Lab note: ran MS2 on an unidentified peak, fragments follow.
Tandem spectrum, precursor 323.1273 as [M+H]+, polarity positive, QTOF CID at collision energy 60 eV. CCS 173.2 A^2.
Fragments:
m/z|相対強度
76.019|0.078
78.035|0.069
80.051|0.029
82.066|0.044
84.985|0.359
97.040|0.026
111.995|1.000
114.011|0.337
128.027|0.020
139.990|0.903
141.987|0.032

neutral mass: 322.1197
fragments: 139.990 C6H3ClNO+; 114.011 C5H5ClN+; 111.995 C5H3ClN+; 82.066 C5H8N+; 78.035 C5H4N+; 76.019 C5H2N+
formula: C15H19ClN4O2
groups: amide, urea, pyridine, piperidine, aryl chloride
smiles: CC(C)N1C(=O)NC2CN(C(=O)c3ccncc3Cl)CCC21
